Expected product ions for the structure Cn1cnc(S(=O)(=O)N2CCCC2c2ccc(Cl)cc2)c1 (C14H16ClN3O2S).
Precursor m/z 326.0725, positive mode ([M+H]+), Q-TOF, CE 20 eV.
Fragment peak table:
#m/z (Th)|Abundance
129.0701|6
130.0777|8
145.0072|11
162.0337|15
165.0469|90
174.0333|17
214.0651|6
326.0735|100
